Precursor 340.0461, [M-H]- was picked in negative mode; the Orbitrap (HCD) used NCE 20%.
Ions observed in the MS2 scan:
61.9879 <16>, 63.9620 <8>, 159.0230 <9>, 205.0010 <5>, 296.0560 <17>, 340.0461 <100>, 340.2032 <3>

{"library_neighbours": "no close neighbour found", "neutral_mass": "341.0533", "candidate_formulas": "C15H13F2NO4S (+0.1 ppm), C8H8ClF4N9 (+1.9 ppm), C12H14F3NO5S (-3.2 ppm), C18H7N5O3 (-4.4 ppm), C8H10F3N7O3S (+4.6 ppm); 52 CHNOPSFCl formulas within 5 ppm", "formula": "C15H13F2NO4S", "smiles": "O=C(O)c1cccc(CNS(=O)(=O)c2ccc(C(F)F)cc2)c1"}
